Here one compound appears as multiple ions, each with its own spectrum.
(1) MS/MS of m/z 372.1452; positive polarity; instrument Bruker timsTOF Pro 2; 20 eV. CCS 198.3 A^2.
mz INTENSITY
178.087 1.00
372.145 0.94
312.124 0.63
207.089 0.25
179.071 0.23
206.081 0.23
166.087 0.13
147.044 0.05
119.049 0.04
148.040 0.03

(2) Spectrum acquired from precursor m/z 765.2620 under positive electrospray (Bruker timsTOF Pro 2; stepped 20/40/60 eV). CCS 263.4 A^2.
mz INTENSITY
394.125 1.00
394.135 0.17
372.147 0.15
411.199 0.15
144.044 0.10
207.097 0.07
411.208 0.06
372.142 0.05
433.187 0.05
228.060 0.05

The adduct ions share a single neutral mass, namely 371.1379 from 372.1452 as [M+H]+; 371.1364 from 765.2620 as [2M+Na]+.
1. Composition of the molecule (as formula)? C20H21NO6
2. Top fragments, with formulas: from the [2M+Na]+ precursor, 394.125 C20H21NNaO6+, 144.044 C9H6NO+
3. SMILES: COC(=O)Cc1ccc(OCC(=O)Nc2ccc3c(c2)OCCCO3)cc1
